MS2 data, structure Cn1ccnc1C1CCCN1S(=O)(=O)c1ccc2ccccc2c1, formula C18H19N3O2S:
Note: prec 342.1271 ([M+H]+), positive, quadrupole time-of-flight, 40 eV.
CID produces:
• 107.061 | 0.22 C6H7N2+
• 121.077 | 0.16 C7H9N2+
• 122.085 | 0.38 C7H10N2+
• 123.092 | 0.15 C7H11N2+
• 127.055 | 1.00 C10H7+
• 135.093 | 0.54 C8H11N2+
• 191.017 | 0.33 C10H7O2S+
• 342.128 | 0.22 C18H20N3O2S+
CCS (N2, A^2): 179.3
